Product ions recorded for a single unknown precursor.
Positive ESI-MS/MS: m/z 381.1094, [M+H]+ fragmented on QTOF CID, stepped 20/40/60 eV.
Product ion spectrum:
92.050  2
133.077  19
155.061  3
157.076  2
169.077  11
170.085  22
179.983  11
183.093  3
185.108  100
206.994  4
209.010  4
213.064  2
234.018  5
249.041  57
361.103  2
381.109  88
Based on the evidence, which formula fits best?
C18H16ClF3N4
Tentative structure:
c12ccccc1nc(C1CCCN1c1ncc(C(F)(F)F)cc1Cl)n2C
